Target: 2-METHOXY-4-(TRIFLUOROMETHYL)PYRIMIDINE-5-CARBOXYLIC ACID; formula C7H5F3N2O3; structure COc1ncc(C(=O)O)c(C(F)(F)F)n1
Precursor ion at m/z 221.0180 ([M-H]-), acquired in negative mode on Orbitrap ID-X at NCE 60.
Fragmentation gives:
41.9981;100 50.0032;38 65.0141;10 65.9981;6 68.9953;36(CF3-) 88.0001;7 92.9954;6 107.0249;4(C5H3N2O-) 118.9986;6 146.0096;3(C5HF3N2-) 162.0044;31(C5HF3N2O-) 177.0279;7(C6H4F3N2O-)
